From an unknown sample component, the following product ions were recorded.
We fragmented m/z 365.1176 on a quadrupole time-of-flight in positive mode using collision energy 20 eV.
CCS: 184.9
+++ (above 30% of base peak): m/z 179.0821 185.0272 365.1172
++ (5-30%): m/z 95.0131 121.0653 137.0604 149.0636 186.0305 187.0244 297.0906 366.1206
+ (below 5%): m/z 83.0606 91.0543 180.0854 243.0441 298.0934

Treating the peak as [M+H]+ leaves a neutral of 365.1176 - 1.0073 = 364.1103 Da.
Accurate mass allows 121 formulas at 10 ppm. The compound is C17H20N2O5S (+2.8 ppm, 9 rings plus double bonds).
What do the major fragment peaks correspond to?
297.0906 C13H17N2O4S+, loss of C4H4O
185.0272 C8H9O3S+, loss of C9H12N2O2
179.0821 C9H11N2O2+, loss of C8H10O3S
121.0653 C8H9O+, loss of C9H12N2O4S
95.0131 C5H3O2+, loss of C12H18N2O3S
Fragment-to-structure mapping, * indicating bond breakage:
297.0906 *C(=O)N1CCN(S(=O)(=O)c2ccc(OC)c(C)c2)CC1
185.0272 *S(=O)(=O)c1ccc(OC)c(C)c1
179.0821 *N1CCN(C(=O)c2ccco2)CC1
121.0653 *c1ccc(OC)c(C)c1
Identified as COc1ccc(S(=O)(=O)N2CCN(C(=O)c3ccco3)CC2)cc1C (molecular formula C17H20N2O5S).
